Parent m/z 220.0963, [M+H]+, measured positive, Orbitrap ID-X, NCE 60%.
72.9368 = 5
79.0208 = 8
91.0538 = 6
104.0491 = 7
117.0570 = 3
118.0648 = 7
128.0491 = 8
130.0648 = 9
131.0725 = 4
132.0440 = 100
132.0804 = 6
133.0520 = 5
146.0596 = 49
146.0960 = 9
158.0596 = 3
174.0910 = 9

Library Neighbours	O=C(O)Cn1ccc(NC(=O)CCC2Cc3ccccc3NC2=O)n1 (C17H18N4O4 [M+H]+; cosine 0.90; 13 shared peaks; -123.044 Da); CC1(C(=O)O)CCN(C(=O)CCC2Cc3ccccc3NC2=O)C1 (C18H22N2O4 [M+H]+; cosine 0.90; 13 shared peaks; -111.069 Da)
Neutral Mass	219.0895
Formula	C12H13NO3
Precursor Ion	C12H14NO3+
Fragments	146.0960 C10H12N+; 146.0596 C9H8NO+; 132.0440 C8H6NO+
Smiles	O=C(O)CCC1Cc2ccccc2NC1=O
